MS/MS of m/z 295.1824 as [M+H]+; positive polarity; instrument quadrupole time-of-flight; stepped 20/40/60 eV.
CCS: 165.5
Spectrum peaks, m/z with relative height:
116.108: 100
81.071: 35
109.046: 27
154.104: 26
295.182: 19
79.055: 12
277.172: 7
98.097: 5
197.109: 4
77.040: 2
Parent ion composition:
C16H24FN2O2+
Fragment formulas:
277.172 C16H22FN2O+; 154.104 C9H13FN+; 116.108 C6H14NO+; 109.046 C7H6F+; 81.071 C6H9+
Identify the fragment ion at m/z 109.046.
C7H6F+
Which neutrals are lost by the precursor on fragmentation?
H2O (water) to 277.172
Diagnostic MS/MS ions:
109.046 = fluorobenzyl
From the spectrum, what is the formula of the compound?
C16H23FN2O2
SMILES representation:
O=C(NCCCc1cccc(F)c1)NC1CCCC1CO
